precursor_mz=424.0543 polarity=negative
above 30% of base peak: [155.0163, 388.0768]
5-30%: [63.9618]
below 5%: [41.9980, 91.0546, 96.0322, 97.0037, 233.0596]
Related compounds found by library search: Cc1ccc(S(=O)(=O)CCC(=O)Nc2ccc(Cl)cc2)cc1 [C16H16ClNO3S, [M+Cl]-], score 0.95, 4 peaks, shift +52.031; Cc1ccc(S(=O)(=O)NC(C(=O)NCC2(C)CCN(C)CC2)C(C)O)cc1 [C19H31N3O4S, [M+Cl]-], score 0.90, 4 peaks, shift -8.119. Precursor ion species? [M+Cl]-. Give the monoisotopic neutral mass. 389.0846. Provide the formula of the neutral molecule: C18H16FN3O4S. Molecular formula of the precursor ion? C18H16ClFN3O4S-. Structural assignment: Cc1ccc(S(=O)(=O)n2ccn(CC(=O)Nc3cccc(F)c3)c2=O)cc1. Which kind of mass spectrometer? Orbitrap ID-X. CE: stepped or merged NCE 15/20/60.
